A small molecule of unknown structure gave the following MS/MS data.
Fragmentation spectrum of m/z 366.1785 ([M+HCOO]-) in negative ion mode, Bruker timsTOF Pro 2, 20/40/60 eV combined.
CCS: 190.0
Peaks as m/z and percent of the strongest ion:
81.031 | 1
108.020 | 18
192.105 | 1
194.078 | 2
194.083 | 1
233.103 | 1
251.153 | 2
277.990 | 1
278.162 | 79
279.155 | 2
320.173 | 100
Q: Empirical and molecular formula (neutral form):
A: C15H23N5O3
Q: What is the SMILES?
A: CC(=O)N1CCCCC1C(=O)Nc1cnn(CC(=O)N(C)C)c1
